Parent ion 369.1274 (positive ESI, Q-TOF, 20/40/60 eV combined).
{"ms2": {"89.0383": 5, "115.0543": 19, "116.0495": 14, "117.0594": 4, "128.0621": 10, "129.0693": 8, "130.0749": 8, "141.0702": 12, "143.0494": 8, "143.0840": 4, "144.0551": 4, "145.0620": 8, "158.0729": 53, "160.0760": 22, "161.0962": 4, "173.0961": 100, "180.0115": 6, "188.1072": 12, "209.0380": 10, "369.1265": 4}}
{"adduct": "[M+H]+", "formula": "C20H20N2O3S", "smiles": "COc1ccc2c(c1)C1(CC1)CN(S(=O)(=O)c1cccc(C)c1C#N)C2"}
